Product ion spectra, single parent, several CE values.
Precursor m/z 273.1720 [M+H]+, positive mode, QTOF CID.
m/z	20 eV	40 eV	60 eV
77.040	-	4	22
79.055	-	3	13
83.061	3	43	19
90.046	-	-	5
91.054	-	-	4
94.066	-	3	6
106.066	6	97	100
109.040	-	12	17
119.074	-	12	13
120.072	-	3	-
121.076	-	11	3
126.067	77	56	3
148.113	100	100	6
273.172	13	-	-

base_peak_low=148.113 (C10H14N+); base_peak_high=106.066 (C7H8N+)
Fragments	148.113 C10H14N+, 126.067 C5H8N3O+, 121.076 C7H9N2+, 119.074 C8H9N+, 109.040 C5H5N2O+, 106.066 C7H8N+, 83.061 C4H7N2+, 79.055 C6H7+
Formula	C15H20N4O
Smiles	CCCNc1ccc(CNC(=O)c2ccnn2C)cc1
